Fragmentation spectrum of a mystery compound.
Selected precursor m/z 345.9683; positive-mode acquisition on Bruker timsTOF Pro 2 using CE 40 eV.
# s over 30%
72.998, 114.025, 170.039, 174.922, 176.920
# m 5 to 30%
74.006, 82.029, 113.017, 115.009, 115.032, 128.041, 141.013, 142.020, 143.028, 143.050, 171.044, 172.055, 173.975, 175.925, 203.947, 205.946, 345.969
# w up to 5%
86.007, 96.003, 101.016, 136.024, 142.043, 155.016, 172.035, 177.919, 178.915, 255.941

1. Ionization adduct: [M+H]+
2. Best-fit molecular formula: C11H12BrN3OS2
3. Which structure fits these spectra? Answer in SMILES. c1nc(NC)sc1C(=O)N(C)Cc1cc(Br)cs1
